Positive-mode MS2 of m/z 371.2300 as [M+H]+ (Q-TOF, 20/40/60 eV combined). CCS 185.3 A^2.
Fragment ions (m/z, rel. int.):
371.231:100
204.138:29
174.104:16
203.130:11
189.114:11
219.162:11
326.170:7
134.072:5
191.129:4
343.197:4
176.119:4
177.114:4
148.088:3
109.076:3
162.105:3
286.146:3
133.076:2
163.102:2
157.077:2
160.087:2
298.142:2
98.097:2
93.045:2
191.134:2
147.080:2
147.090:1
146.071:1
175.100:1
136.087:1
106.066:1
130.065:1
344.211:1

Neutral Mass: 370.2230
Candidate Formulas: C18H26N8O (-0.6 ppm), C13H26F4N8 (+2.9 ppm), C16H34O9 (+6.6 ppm), C13H32FN6O3P (-8.2 ppm); 41 CHNOPSFCl formulas within 10 ppm
Formula: C18H26N8O
Rdbe: 10
Smiles: Cc1nc(C(=O)N2CCn3cnnc3C2)nc(N2CCC(N(C)C)C2)c1C
